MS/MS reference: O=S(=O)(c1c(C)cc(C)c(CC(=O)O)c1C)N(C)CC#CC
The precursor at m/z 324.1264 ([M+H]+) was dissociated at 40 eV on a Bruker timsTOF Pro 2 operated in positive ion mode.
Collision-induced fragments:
79.0547	7
82.0658	10
91.0547	31
93.0707	11
105.0702	36
107.0862	34
116.0622	13
119.0857	9
121.1017	41
129.0703	7
131.0859	100
135.0809	36
149.0963	53
159.0807	54
162.0679	8
177.0912	34
Ion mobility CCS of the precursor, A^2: 169.7
